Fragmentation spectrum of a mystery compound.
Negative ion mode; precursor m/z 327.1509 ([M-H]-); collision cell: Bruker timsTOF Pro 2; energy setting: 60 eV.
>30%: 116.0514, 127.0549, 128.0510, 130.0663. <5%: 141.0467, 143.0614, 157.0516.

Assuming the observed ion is [M-H]-, M is 327.1509 + 1.0073 = 328.1582 Da.
Elemental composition C22H20N2O (+1.9 ppm, RDBE 14), picked from 41 formulas within 10 ppm.
Observed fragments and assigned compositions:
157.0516 C10H7NO-, loss of C12H12N
130.0663 C9H8N-, loss of C13H11NO
128.0510 C9H6N-, loss of C13H13NO
127.0549 C10H7-, loss of C12H12N2O
116.0514 C8H6N-, loss of C14H13NO
Note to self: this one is CC(NC(=O)Cc1c[nH]c2ccccc12)c1ccc2ccccc2c1, C22H20N2O.
